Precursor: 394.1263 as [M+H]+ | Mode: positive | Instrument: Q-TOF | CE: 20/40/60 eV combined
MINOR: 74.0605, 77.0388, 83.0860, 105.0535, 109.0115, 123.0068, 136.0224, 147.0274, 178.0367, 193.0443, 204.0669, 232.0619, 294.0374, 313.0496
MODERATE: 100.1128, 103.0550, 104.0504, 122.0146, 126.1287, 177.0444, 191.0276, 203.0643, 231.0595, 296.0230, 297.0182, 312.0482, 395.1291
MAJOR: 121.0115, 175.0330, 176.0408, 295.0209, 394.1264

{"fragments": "312.0482 C12H14N3O3S2+; 295.0209 C12H11N2O3S2+; 176.0408 C9H8N2S+; 175.0330 C9H7N2S+; 126.1287 C8H16N+; 100.1128 C6H14N+; 83.0860 C6H11+; 74.0605 C3H8NO+", "diagnostic_ions": "77.0388 = phenyl", "formula": "C18H23N3O3S2", "groups": "amide, sulfone, benzene ring", "smiles": "C1CCCC(NC(=O)C(C)S(=O)(=O)Cc2nnc(-c3ccccc3)s2)C1"}
